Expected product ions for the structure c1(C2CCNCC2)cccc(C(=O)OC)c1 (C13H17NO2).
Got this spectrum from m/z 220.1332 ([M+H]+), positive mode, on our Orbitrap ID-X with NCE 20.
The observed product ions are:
strong (>30%): 220.1331
medium (5-30%): 188.1068
